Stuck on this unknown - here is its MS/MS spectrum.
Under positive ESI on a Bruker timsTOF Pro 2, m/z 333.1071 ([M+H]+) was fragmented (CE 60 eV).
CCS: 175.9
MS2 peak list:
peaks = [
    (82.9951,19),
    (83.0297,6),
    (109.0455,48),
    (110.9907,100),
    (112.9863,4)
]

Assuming [M+H]+, what neutral mass results? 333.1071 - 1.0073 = 332.0998 Da.
Formula: C17H17FN2O2S, +1.0 ppm, RDBE 10 (one of 78 candidates at 10 ppm).
Which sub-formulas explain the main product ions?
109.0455 C7H6F+, loss of C10H12N2O2S; fluorobenzyl
82.9951 C4H3S+, loss of C13H15FN2O2
Which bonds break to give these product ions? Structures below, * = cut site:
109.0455 *Cc1ccccc1F
82.9951 *c1ccsc1
The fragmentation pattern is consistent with O=C(Cc1ccccc1F)N1CCN(C(=O)c2ccsc2)CC1, formula C17H17FN2O2S.
